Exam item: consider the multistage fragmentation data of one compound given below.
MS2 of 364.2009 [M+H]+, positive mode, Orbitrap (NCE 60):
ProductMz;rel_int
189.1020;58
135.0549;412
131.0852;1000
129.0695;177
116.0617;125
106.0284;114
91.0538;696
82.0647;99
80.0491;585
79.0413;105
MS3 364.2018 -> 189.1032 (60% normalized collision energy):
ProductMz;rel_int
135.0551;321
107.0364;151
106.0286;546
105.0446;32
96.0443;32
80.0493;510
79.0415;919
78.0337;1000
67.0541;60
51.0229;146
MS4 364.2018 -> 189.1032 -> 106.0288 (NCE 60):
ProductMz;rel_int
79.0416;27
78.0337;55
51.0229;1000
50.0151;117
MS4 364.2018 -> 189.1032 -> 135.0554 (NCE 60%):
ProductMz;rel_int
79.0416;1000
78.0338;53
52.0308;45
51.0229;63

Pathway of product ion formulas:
C22H26N3O2+ -(C11H13NO)-> C11H13N2O+ -(C5H9N)-> C6H4NO+
C22H26N3O2+ -(C11H13NO)-> C11H13N2O+ -(C4H6)-> C7H7N2O+
Elemental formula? C22H25N3O2
Translate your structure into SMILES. C1CC1(C(=O)NC1CCN(C(=O)c2ccncc2)CC1)c1ccccc1C
